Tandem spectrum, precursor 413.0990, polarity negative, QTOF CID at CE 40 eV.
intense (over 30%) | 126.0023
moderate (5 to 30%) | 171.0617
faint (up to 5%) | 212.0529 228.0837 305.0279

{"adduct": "[M+HCOO]-", "neutral_mass": "368.1006", "formula": "C17H18F2N2O3S", "smiles": "CN(Cc1ccc(OC(F)F)cc1)C(=O)CCNC(=O)c1ccsc1"}
